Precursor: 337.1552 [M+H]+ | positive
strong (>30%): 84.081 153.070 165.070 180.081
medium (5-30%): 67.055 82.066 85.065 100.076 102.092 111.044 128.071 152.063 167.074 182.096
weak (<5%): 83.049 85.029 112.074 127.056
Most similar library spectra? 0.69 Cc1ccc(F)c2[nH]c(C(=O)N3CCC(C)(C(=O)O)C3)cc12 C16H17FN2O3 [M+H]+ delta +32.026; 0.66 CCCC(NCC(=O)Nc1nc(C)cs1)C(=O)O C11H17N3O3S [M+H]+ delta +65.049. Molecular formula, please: C20H20N2O3. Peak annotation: 180.081 C13H10N+; 153.070 C12H9+; 84.081 C5H10N+. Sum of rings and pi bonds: 12. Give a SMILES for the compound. O=C(Nc1ccc2c(c1)Cc1ccccc1-2)C(=O)N1CCCC1CO. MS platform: Bruker timsTOF Pro 2. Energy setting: 60 eV. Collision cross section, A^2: 188.4.
